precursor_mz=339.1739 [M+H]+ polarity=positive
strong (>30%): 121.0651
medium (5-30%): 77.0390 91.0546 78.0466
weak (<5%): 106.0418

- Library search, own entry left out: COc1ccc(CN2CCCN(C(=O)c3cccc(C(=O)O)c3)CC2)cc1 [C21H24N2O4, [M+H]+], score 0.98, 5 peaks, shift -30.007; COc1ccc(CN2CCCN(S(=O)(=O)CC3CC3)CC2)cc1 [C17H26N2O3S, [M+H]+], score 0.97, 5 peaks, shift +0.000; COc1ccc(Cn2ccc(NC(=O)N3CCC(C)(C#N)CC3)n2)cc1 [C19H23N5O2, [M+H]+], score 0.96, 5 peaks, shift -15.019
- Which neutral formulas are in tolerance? C17H26N2O3S (+0.6 ppm), C17H23F5O (-0.8 ppm), C14H25ClF2N4O (-5.5 ppm), C17H26F4S (-7.4 ppm), C14H30N2O3S2 (-9.3 ppm); 42 CHNOPSFCl formulas within 10 ppm
- Give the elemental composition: C17H26N2O3S
- Key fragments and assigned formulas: 121.0651 C8H9O+; 106.0418 C7H6O+; 91.0546 C7H7+; 78.0466 C6H6+; 77.0390 C6H5+
- What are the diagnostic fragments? 121.0651 = methoxybenzyl, 91.0546 = benzyl/tropylium, 77.0390 = phenyl
- Calculate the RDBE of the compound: 6
- Which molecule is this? N-(1-cyclopropylethyl)-N-[(4-methoxyphenyl)methyl]pyrrolidine-1-sulfonamide
- Structure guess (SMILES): c1(OC)ccc(CN(C(C)C2CC2)S(=O)(=O)N2CCCC2)cc1
- Instrument: Bruker timsTOF Pro 2
- Collision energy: 60 eV
- CCS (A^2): 171.3
